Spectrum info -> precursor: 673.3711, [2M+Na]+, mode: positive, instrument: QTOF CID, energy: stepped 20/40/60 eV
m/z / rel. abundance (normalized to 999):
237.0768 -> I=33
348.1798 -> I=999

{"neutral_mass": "325.1903", "formula": "C18H23N5O", "smiles": "Cc1cc(C)n(-c2ccc(NC(=O)N3CC4C(C3)C4(C)C)cn2)n1"}
